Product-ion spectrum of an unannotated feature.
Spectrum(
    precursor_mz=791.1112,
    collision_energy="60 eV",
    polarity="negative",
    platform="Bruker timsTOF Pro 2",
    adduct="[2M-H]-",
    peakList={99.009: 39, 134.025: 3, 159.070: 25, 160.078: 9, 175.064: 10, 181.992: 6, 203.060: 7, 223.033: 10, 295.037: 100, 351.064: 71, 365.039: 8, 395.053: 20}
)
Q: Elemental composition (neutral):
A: C17H14F2N2O5S
Q: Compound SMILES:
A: O=C(O)C1CC(=O)N(c2ccc(S(=O)(=O)Nc3c(F)cccc3F)cc2)C1
Q: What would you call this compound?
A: 1-{4-[(2,6-difluorophenyl)sulfamoyl]phenyl}-5-oxopyrrolidine-3-carboxylic acid
